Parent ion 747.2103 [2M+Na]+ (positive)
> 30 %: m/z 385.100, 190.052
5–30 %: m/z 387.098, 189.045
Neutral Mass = 362.1100
Formula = C18H19FN2O3S
Instrument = Bruker timsTOF Pro 2
Collision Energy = 60 eV
Ccs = 264.1
